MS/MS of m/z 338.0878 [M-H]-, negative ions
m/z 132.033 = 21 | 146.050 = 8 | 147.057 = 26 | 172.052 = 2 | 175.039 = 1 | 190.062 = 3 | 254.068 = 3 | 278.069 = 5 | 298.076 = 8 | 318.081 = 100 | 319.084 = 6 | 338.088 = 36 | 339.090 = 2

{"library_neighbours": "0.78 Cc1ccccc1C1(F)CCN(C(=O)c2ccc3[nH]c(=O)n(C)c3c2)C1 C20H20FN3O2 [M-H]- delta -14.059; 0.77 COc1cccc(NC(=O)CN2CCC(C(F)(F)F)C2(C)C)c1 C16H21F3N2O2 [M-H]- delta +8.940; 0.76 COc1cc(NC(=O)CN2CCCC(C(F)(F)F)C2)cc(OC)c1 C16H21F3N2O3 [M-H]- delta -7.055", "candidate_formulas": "C14H12F3N5O2 (+2.3 ppm), C12H18FNO9 (-4.4 ppm), C10H18ClF4N3O3 (-6.5 ppm), C10H19Cl2N7O2 (-7.8 ppm); 74 CHNOPSFCl formulas within 10 ppm", "formula": "C14H12F3N5O2", "precursor_ion": "C14H11F3N5O2-", "neutral_losses": "FH (hydrogen fluoride) to 318.081", "rdbe": "10", "smiles": "Cn1c(=O)[nH]c2cc(C(=O)Nc3ccn(CC(F)(F)F)n3)ccc21", "instrument": "Bruker timsTOF Pro 2", "collision_energy": "stepped 20/40/60 eV", "ccs": "181.3"}
